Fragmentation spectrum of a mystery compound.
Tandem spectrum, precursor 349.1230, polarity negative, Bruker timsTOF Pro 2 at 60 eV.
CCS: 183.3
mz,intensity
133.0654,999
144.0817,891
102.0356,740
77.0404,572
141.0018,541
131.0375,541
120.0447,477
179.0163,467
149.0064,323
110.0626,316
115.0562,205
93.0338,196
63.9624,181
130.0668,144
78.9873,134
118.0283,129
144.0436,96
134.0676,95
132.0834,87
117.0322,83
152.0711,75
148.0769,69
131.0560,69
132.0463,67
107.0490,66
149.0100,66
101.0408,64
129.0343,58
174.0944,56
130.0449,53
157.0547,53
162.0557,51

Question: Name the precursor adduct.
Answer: [M-H]-
Question: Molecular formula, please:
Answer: C17H22N2O4S
Question: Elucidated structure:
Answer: c1cccc2c1C(NC(=O)CC1CCCCC(=O)N1)CCS2(=O)=O
